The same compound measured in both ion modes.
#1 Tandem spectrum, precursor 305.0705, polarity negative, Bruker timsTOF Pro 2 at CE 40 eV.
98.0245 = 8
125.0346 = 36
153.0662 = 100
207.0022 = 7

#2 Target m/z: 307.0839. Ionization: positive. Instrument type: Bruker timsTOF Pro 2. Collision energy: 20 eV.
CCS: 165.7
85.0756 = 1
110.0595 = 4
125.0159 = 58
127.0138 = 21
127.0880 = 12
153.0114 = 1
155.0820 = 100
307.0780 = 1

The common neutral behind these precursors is 306.0778 from 305.0705 as [M-H]-, 306.0766 from 307.0839 as [M+H]+.
- Formula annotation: C15H15ClN2O3
- Annotated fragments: from the [M-H]- precursor, 153.0662 C7H9N2O2-, 125.0346 C5H5N2O2-, 98.0245 C4H4NO2-
- Annotated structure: c1(CC(=O)N(C2CC2)C2CC(=O)NC2=O)ccccc1Cl
- Name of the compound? 2-(2-chlorophenyl)-N-cyclopropyl-N-(2,5-dioxopyrrolidin-3-yl)acetamide
